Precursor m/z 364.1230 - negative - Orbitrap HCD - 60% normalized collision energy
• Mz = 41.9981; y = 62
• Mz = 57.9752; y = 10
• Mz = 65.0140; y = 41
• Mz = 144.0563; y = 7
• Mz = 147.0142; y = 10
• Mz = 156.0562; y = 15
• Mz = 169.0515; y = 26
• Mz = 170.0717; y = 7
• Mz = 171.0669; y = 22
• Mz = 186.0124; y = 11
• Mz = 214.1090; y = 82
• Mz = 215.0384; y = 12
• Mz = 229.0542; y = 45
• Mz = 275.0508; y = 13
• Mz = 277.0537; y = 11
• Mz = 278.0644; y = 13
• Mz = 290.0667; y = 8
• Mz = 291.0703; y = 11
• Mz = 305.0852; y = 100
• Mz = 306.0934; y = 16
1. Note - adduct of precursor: [M-H]-
2. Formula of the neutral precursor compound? C19H19N5OS
3. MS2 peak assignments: 305.0852 C17H13N4S-; 229.0542 C11H9N4S-; 171.0669 C9H7N4-; 169.0515 C9H5N4-; 41.9981 CNO-
4. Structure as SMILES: c1(SC(C(N)=O)c2ccccc2)nc(N(C)C)c(C#N)c(CC)c1C#N
